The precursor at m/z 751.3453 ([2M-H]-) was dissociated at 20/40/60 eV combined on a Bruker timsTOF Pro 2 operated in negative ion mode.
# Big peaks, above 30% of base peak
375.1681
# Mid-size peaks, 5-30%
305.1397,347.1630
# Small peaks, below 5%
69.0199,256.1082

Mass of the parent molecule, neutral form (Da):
376.1760
Proposed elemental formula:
C19H20N8O
Which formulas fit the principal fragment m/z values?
375.1681 C19H19N8O-; 305.1397 C18H17N4O-
What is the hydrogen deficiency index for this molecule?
14
Contained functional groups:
amide; benzene ring; pyridine; pyrazole
2D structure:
CC(C)n1ncc2cc(NC(=O)C(Cc3ccccc3)n3cnnn3)cnc21
